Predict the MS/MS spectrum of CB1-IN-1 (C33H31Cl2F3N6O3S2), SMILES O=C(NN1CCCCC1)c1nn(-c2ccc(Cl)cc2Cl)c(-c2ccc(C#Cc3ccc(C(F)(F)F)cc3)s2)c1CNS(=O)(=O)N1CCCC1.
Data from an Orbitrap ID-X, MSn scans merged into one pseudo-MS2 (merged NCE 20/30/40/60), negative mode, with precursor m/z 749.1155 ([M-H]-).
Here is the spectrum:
m/z INTENSITY
63.9622 100
64.9700 48
134.0278 67
149.0386 10
425.0116 4
460.9889 17
515.9941 8
614.0781 8
749.1122 19
